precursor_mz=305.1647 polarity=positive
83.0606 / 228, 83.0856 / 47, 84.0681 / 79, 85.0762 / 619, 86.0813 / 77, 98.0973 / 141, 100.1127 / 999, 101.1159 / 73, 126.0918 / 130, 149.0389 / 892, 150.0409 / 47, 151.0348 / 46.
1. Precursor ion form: [M+H]+
2. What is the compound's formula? C12H24N4O3S
3. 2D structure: CNC(=O)N1CCN(S(=O)(=O)N2CCC(C)CC2)CC1
4. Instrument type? Bruker timsTOF Pro 2
5. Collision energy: 40 eV
6. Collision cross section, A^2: 164.9
